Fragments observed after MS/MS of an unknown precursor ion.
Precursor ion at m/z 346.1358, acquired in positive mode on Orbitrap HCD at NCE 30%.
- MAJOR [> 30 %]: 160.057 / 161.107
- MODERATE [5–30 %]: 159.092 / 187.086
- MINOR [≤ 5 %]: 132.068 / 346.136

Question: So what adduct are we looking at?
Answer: [M+H]+
Question: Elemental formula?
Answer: C18H17F2N3O2
Question: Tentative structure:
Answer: CCn1cc(NC(=O)Nc2ccc(OC(F)F)cc2)c2ccccc21
